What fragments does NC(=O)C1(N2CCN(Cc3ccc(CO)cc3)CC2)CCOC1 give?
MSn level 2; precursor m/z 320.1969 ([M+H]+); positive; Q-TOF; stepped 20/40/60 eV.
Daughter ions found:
77.0392 12 C6H5+
91.0549 12 C7H7+
93.0706 15 C7H9+
121.0656 25 C8H9O+
153.1031 3 C8H13N2O+
154.1109 9 C8H14N2O+
275.1761 29 C16H23N2O2+
320.1972 100 C17H26N3O3+
